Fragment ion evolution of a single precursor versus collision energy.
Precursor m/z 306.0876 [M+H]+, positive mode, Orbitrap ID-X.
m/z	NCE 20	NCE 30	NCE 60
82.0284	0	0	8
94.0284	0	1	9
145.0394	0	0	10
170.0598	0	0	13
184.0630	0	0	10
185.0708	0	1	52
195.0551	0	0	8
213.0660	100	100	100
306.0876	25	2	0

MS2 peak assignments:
213.0660 C12H9N2O2+; 185.0708 C11H9N2O+; 145.0394 C8H5N2O+
Formula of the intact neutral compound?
C17H11N3O3
Structure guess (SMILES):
O=c1c2ccccc2nc(-c2ccco2)n1N=Cc1ccco1
Compound:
2-(2-furyl)-3-[(2-furylmethylene)amino]-4(3H)-quinazolinone
